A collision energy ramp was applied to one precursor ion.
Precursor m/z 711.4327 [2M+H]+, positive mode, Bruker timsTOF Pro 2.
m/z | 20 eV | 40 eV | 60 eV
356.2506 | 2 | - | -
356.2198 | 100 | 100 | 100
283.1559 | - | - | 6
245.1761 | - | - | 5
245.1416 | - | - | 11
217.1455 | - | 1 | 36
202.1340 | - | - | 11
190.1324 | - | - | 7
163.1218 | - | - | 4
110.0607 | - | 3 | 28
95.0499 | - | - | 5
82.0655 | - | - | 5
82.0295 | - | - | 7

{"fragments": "356.2198 C18H26N7O+; 245.1416 C13H17N4O+; 217.1455 C12H17N4+; 202.1340 C12H16N3+; 110.0607 C6H8NO+", "formula": "C18H25N7O", "smiles": "c1(C)nnn(CC)c1C(=O)N1CC(c2nc(C3CC3)n[nH]2)C(C2CC2)C1"}
